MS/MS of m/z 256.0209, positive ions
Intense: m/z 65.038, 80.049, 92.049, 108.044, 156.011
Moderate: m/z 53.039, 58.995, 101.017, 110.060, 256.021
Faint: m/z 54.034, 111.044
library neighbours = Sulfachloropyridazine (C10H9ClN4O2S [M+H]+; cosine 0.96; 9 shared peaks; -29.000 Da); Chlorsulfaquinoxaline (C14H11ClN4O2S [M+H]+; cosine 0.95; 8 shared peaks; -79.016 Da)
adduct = [M+H]+
candidate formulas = C9H9N3O2S2 (0.0 ppm), C6H5ClF3N5O (+0.6 ppm), C7H3F2N7S (-1.0 ppm); 14 CHNOPSFCl formulas within 5 ppm
formula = C9H9N3O2S2
precursor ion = C9H10N3O2S2+
class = Benzenoids > Benzene and substituted derivatives > Benzenesulfonamides
smiles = Nc1ccc(S(=O)(=O)Nc2nccs2)cc1
name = sulfathiazole
instrument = Orbitrap ID-X, MSn scans merged into one pseudo-MS2
collision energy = NCE 20/30/40/60 merged
